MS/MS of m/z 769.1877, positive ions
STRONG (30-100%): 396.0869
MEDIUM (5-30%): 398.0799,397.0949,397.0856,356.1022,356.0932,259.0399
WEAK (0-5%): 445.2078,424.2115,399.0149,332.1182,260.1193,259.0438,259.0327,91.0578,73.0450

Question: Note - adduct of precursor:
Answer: [2M+Na]+
Question: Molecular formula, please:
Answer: C19H19NO5S
Question: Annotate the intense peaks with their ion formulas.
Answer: 356.0932 C17H19NNaO4S+; 259.0399 C12H12NaO3S+
Question: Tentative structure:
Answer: O=C(NC1CC(C(=O)O)C1)c1cccc(S(=O)(=O)Cc2ccccc2)c1
Question: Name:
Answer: (1s,3s)-3-(3-phenylmethanesulfonylbenzamido)cyclobutane-1-carboxylic acid
Question: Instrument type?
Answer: Bruker timsTOF Pro 2
Question: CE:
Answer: 60 eV
Question: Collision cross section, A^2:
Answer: 261.2
